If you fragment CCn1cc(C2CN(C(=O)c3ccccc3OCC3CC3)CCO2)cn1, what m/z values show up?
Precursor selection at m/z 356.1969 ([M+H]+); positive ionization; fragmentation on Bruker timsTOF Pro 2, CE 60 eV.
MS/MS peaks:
121.029:100 93.036:20 137.095:19 86.061:14 182.130:13 139.088:13 109.077:12 91.055:11 95.024:9 97.077:8 95.061:7 122.072:7 123.092:6 169.077:5 123.056:5 133.029:5
CCS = 186.3
